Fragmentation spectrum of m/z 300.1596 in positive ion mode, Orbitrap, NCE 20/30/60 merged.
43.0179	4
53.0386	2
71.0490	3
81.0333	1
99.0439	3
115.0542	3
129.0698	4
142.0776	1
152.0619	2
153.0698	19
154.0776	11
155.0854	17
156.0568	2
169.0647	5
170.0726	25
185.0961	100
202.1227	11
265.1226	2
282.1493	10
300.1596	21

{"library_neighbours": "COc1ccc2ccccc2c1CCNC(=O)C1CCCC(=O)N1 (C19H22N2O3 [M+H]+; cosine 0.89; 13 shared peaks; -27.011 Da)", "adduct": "[M+H]+", "neutral_mass": "299.1521", "formula": "C18H21NO3", "precursor_ion": "C18H22NO3+", "fragments": "185.0961 C13H13O+; 170.0726 C12H10O+; 153.0698 C12H9+", "smiles": "COc1ccc2ccccc2c1CCNC(=O)C1CC(O)C1"}
